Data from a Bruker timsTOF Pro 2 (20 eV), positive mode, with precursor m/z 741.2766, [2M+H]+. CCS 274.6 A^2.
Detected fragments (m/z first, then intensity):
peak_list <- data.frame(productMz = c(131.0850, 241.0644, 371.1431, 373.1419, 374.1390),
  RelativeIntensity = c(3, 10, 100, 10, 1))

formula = C20H22N2O3S
smiles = Cc1cccc2c1CCC2NC(=O)c1cc2c(c(S(N)(=O)=O)c1)CCC2
